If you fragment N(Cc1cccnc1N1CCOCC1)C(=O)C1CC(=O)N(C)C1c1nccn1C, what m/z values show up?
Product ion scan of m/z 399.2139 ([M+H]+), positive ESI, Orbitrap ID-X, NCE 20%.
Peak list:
124.087 13 | 165.102 27 | 177.102 100 | 180.113 3 | 194.128 8 | 206.092 17 | 235.119 75 | 276.134 7 | 368.171 3 | 399.213 61
